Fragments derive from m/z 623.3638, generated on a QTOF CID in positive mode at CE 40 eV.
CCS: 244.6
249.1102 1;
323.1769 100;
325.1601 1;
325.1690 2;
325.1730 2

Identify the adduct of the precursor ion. [2M+Na]+
Which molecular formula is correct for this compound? C15H28N2O2S
